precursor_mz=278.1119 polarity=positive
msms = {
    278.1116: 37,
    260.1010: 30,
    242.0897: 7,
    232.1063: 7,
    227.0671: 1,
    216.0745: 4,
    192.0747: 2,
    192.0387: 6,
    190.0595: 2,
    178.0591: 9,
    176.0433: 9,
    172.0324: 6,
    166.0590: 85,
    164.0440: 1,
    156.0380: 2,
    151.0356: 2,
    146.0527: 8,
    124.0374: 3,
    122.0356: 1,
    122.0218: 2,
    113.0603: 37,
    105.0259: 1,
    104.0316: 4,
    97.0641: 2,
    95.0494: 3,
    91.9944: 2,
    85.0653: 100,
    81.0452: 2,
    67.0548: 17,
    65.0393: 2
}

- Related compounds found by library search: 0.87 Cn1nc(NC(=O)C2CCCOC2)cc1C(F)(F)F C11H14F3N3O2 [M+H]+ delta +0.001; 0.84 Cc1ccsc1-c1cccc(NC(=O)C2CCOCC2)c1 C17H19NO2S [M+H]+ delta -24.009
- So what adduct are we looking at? [M+H]+
- State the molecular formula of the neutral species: C11H14F3N3O2
- For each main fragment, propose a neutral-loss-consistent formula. 260.1010 C11H13F3N3O+; 166.0590 C5H7F3N3+; 113.0603 C6H9O2+; 85.0653 C5H9O+; 67.0548 C5H7+
- Losses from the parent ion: H2O (water) to 260.1010
- Elucidated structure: c1c(NC(=O)C2CCOCC2)nn(C)c1C(F)(F)F
- Instrument: Bruker timsTOF Pro 2
- Energy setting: stepped 20/40/60 eV
- Collision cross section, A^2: 157.8
